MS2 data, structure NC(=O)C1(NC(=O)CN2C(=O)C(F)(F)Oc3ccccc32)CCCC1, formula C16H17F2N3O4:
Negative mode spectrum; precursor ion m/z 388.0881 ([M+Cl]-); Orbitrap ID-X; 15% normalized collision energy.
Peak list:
112.9855=6% 310.1230=9% 334.1015=8%(C16H14F2N3O3-) 352.1117=100%(C16H16F2N3O4-) 388.0884=91%
